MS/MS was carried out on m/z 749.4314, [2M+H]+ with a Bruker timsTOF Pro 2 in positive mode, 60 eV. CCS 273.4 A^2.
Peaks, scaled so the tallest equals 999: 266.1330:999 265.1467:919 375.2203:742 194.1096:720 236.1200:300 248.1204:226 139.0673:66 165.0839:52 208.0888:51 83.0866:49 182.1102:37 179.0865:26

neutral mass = 374.2118
formula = C20H27FN4O2
fragments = 83.0866 C6H11+
name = 1-(1-cyclohexanecarbonylazetidine-3-carbonyl)-4-(5-fluoropyridin-2-yl)piperazine
smiles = n1cc(F)ccc1N1CCN(C(=O)C2CN(C(=O)C3CCCCC3)C2)CC1
